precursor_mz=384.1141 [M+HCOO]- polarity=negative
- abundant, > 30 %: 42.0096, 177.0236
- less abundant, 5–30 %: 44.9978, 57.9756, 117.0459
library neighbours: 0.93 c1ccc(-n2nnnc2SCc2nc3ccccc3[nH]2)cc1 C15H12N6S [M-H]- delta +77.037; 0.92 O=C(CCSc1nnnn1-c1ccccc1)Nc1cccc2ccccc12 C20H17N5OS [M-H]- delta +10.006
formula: C17H17N5OS
smiles: Cc1cccc(NC(=O)CCSc2nnnn2-c2ccccc2)c1
instrument: Orbitrap ID-X, MSn scans merged into one pseudo-MS2
collision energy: NCE 15/20/40/60 merged
